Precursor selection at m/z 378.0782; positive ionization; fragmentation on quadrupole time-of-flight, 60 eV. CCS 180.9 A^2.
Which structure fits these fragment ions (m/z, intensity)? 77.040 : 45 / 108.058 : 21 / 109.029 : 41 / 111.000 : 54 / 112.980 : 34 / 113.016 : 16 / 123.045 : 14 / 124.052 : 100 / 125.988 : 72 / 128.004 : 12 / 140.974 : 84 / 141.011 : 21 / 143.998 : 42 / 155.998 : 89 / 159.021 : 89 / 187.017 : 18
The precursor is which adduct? [M+H]+. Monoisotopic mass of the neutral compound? 377.0700. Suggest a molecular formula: C15H20ClNO6S. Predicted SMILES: C1(CC(=O)O)CCCN(S(=O)(=O)c2cc(Cl)c(OC)cc2OC)C1.
